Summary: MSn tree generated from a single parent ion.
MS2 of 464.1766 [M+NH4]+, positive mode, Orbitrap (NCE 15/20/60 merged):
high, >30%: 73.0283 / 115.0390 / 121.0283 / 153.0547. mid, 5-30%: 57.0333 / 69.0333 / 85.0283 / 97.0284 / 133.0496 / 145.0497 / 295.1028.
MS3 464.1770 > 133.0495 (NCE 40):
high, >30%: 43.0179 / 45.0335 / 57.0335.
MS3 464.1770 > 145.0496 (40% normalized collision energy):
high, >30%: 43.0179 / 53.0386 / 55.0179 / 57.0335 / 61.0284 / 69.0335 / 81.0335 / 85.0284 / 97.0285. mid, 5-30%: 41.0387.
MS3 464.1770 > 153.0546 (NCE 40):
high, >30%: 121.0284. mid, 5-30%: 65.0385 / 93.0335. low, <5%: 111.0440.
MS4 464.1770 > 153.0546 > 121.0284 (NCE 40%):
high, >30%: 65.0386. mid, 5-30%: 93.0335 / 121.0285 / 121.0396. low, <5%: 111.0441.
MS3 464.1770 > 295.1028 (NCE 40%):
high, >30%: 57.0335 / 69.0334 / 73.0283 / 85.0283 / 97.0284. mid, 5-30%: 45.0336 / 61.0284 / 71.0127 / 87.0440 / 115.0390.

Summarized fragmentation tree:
C19H30NO12+ -(C14H21NO8)-> C5H9O4+
C19H30NO12+ -(C13H21NO8)-> C6H9O4+
C19H30NO12+ -(C11H21NO9)-> C8H9O3+ -(CH4O)-> C7H5O2+
C19H30NO12+ -(C8H11NO3)-> C11H19O9+
- So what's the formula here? C19H26O12
- Give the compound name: Gaultherin
- Best-matching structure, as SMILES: COC(=O)c1ccccc1OC1OC(COC2OCC(O)C(O)C2O)C(O)C(O)C1O
